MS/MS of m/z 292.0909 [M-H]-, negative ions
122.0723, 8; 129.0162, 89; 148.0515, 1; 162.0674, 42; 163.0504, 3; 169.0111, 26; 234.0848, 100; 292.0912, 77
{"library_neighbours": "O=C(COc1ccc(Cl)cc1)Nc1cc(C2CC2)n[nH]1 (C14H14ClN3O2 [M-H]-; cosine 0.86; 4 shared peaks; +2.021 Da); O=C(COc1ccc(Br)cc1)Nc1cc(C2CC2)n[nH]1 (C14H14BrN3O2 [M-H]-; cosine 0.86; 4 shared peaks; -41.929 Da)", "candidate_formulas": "C16H17ClFNO (-0.3 ppm), C14H13F2N3O2 (+2.0 ppm), C8H18ClF2N3O4 (+9.5 ppm); 33 CHNOPSFCl formulas within 10 ppm", "formula": "C14H13F2N3O2", "fragments": "234.0848 C12H10F2N3-; 169.0111 C8H3F2O2-; 163.0504 C8H7N2O2-; 162.0674 C8H8N3O-; 129.0162 C6H3F2O-; 122.0723 C6H8N3-", "smiles": "c1[nH]nc(NC(=O)COc2ccc(F)c(F)c2)c1C1CC1", "instrument": "Bruker timsTOF Pro 2", "collision_energy": "20 eV", "ccs": "164.8"}
